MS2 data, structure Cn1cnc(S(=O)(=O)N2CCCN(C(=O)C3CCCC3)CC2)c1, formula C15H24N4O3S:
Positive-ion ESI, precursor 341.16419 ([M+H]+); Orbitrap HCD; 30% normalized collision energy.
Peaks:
mz: 245.10706; 69.06959; 83.06006; 341.16165; 97.06446
Abundance: 1.00; 0.13; 0.06; 0.05; 0.04
assignment: C9H17N4O2S+; C5H9+; C4H7N2+; -; C6H9O+
